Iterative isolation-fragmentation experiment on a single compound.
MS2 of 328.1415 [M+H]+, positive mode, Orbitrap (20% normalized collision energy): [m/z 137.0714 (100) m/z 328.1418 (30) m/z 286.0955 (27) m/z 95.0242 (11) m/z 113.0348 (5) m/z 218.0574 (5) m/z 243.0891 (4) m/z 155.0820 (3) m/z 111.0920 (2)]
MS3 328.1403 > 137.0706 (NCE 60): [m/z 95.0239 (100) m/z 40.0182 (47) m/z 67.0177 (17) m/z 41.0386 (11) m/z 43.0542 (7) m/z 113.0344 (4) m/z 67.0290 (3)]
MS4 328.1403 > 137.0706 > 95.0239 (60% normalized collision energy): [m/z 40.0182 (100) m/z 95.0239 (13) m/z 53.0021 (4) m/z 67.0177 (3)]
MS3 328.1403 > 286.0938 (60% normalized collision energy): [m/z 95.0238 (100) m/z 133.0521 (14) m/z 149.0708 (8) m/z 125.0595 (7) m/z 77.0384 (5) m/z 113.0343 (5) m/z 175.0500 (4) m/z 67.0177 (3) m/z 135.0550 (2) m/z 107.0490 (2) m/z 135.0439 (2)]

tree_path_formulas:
C16H18N5O3+ -(C9H9N3O2)-> C7H9N2O+ -(C3H6)-> C4H3N2O+
C16H18N5O3+ -(C3H6)-> C13H12N5O3+
Candidate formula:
C16H17N5O3
Structure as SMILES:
n1nc(-c2cccc(OC)c2)oc1NC(=O)c1ccnn1C(C)C
